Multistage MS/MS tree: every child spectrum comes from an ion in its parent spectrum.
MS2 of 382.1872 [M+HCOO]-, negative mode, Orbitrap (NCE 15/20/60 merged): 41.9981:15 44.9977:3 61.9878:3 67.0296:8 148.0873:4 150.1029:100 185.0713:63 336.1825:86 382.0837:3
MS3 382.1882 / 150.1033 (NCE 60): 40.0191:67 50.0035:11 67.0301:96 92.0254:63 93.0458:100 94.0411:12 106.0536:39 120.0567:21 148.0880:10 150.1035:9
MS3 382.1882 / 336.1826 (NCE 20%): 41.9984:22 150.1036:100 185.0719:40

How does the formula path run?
C20H24N5O3-, minus C12H12N2O3 gives C8H12N3-
C20H24N5O3-, minus CH2O2 gives C19H22N5O-
{"formula": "C19H23N5O", "smiles": "O=C(NCCc1c[nH]c2ccccc12)N1CCCCC1c1ncc[nH]1", "name": "2-(1H-imidazol-2-yl)-N-[2-(1H-indol-3-yl)ethyl]piperidine-1-carboxamide"}
